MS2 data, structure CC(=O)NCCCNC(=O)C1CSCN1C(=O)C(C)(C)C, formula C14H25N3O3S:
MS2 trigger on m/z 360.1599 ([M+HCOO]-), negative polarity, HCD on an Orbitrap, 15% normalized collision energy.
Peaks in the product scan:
44.9978, 17
201.0698, 4 C8H13N2O2S-
268.1663, 17 C13H22N3O3-
314.1542, 100 C14H24N3O3S-
